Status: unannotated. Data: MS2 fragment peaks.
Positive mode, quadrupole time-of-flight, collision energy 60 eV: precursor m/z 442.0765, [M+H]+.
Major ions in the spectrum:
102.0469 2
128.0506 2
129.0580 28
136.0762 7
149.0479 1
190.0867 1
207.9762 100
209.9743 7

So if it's [M+H]+, the molecule itself is 442.0765 - 1.0073 = 441.0692 Da.
Elemental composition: C21H20BrN3O3, +1.0 ppm, RDBE 13.
Working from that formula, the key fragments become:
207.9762 C9H7BrN+, loss of C12H14N2O3
136.0762 C8H10NO+, loss of C13H11BrN2O2
129.0580 C9H7N+, loss of C12H14BrN2O3
Identified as N-[(5-bromo-1H-indol-2-yl)methyl]-1-(4-methoxyphenyl)-5-oxopyrrolidine-3-carboxamide (C21H20BrN3O3); SMILES: COc1ccc(N2CC(C(=O)NCc3cc4cc(Br)ccc4[nH]3)CC2=O)cc1
